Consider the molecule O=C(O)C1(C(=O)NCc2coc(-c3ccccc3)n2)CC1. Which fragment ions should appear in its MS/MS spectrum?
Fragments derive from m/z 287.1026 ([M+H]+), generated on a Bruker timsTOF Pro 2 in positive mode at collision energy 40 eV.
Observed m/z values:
77.039 5
95.013 5
103.055 100
105.034 8
113.023 3
130.066 19
158.060 6
Collision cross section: 165.1
